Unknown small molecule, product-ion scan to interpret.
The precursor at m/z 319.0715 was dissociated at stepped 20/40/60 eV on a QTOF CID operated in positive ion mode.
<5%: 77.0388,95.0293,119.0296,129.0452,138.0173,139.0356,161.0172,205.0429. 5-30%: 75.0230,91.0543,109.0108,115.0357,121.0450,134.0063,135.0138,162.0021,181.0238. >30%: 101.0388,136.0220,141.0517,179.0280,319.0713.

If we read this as [M+H]+, the neutral should be 319.0715 - 1.0073 = 318.0642 Da.
Taking C16H12F2N2OS from the 82 candidates at 10 ppm (+1.2 ppm error, RDBE 11).
Major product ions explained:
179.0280 C8H7N2OS+, loss of C8H6F2
162.0021 C8H4NOS+, loss of C8H9F2N
141.0517 C8H7F2+, loss of C8H6N2OS
136.0220 C7H6NS+, loss of C9H7F2NO
101.0388 C8H5+, loss of C8H8F2N2OS
Solution: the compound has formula C16H12F2N2OS and SMILES CC(NC(=O)c1ccc2ncsc2c1)c1cccc(F)c1F.
